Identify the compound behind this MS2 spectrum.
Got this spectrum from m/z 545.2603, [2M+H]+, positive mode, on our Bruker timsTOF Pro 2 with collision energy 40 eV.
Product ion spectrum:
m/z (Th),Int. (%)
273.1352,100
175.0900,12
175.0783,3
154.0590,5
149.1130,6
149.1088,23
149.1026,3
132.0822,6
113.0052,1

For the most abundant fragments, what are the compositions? 273.1352 C14H17N4O2+; 175.0900 C10H11N2O+; 149.1088 C9H13N2+
What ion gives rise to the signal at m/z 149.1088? C9H13N2+
Candidate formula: C14H16N4O2
Any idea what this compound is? N-(5-methyl-1,2-oxazol-3-yl)-2-(pyridin-3-yl)pyrrolidine-1-carboxamide
Candidate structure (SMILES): Cc1cc(NC(=O)N2CCCC2c2cccnc2)no1
